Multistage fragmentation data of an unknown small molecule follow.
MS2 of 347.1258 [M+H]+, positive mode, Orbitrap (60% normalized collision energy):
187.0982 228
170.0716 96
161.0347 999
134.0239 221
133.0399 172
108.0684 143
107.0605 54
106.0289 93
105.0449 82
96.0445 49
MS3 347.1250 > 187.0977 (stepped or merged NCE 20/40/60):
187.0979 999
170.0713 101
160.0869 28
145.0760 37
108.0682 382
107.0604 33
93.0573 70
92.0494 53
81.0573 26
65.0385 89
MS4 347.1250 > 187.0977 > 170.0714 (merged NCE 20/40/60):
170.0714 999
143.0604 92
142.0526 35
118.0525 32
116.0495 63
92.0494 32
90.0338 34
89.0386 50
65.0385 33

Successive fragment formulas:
C18H15N6O2+ -(C8H4N2O2)-> C10H11N4+ -(H3N)-> C10H8N3+
Formula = C18H14N6O2
Smiles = O=C(Nc1ccc(Nc2ncccn2)cc1)c1cn[nH]c1-c1ccco1
